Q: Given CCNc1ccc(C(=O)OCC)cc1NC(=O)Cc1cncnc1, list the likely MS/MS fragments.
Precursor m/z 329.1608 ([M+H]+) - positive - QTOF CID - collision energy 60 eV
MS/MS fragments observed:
| m/z | rel. int. |
|---|---|
| 213.066 | 12 |
| 189.067 | 12 |
| 180.090 | 11 |
| 165.067 | 30 |
| 152.059 | 82 |
| 135.056 | 62 |
| 121.077 | 23 |
| 121.040 | 100 |
| 120.082 | 14 |
| 119.061 | 11 |
| 118.066 | 12 |
| 108.069 | 15 |
| 107.061 | 17 |
| 94.066 | 15 |
| 94.030 | 12 |
| 93.046 | 73 |
| 92.050 | 16 |
| 91.055 | 12 |
| 80.050 | 13 |
| 77.040 | 12 |
